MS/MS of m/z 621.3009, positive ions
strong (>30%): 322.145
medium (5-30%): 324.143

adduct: [2M+Na]+
formula: C15H25NO3S
fragments: 322.145 C15H25NNaO3S+
instrument: Bruker timsTOF Pro 2
collision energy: 40 eV
ccs: 252.4
